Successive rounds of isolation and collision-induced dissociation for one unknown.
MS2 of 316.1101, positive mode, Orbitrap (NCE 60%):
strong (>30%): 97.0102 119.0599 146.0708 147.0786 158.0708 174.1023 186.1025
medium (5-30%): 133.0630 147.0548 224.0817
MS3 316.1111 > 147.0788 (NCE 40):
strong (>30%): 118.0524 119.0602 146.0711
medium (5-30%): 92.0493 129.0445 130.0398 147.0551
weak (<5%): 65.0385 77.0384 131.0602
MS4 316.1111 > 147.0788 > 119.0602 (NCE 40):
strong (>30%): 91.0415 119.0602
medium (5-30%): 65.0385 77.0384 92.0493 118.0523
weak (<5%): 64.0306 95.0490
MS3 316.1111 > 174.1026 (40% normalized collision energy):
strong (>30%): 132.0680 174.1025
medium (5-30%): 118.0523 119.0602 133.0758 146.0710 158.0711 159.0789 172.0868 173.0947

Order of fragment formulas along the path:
C16H18N3O2S+ -(C8H9O2S)-> C8H9N3+ -(CH2N)-> C7H7N2+
C16H18N3O2S+ -(C6H6O2S)-> C10H12N3+
Selected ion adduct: [M+H]+. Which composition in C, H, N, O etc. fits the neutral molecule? C16H17N3O2S. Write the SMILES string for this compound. O=C(Cn1c(NCCCO)nc2ccccc21)c1cccs1.
